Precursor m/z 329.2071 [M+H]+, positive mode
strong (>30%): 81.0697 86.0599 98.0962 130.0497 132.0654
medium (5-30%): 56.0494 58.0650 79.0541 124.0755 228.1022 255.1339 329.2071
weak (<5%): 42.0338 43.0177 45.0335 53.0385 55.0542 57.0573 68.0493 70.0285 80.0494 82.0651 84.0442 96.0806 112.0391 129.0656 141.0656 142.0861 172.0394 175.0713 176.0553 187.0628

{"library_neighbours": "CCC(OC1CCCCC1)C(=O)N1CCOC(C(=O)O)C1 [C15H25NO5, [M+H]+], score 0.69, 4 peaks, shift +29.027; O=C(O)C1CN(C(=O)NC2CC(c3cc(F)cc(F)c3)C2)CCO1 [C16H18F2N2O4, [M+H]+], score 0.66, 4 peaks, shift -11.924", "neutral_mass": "328.1998", "formula": "C16H28N2O5", "smiles": "CCCCOC1CC(NC(=O)N2CCOC(C(=O)O)C2)C1(C)C", "instrument": "Orbitrap ID-X, MSn scans merged into one pseudo-MS2", "collision_energy": "stepped or merged NCE 20/30/40/60"}
